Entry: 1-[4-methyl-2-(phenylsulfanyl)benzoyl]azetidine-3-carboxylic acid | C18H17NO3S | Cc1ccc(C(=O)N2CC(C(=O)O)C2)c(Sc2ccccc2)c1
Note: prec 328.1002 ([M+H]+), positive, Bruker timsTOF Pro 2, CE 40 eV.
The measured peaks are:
≤ 5 %: 197.043 [C13H9S+]
5–30 %: 184.034 [C12H8S+]	212.029 [C13H8OS+]
> 30 %: 227.053 [C14H11OS+]
